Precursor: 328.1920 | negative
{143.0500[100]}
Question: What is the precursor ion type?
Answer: [M-H]-
Question: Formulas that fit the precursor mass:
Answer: C20H27NO3 (+0.6 ppm), C10H25F2N7O3 (+1.8 ppm), C15H30F3NOS (-2.3 ppm); 19 CHNOPSFCl formulas within 10 ppm
Question: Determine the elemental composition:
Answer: C20H27NO3
Question: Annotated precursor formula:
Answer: C20H26NO3-
Question: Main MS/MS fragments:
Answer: 143.0500 C10H7O-
Question: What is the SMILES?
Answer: CCC(CC)(CCO)NC(=O)C(C)Oc1cccc2ccccc12
Question: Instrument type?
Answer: Bruker timsTOF Pro 2
Question: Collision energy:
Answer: 40 eV
Question: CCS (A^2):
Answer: 181.6
